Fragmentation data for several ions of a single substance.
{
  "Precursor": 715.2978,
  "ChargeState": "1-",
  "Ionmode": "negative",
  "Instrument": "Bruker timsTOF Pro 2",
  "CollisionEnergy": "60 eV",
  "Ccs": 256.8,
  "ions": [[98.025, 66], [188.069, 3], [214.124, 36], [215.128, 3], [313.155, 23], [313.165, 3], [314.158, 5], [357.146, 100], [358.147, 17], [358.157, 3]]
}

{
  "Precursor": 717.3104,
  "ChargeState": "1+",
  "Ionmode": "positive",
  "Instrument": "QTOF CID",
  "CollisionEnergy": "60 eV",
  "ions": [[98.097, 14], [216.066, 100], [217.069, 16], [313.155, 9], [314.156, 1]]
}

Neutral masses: 358.1525 from 715.2978 as [2M-H]-; 358.1516 from 717.3104 as [2M+H]+.
Question: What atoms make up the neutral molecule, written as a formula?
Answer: C19H22N2O5
Question: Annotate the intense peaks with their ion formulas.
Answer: from the [2M-H]- precursor, 357.146 C19H21N2O5-, 313.155 C18H21N2O3-, 214.124 C14H16NO-, 98.025 C4H4NO2-
Question: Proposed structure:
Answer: O=C(NC1(C(=O)O)CCCCC1)c1ccc(CN2C(=O)CCC2=O)cc1
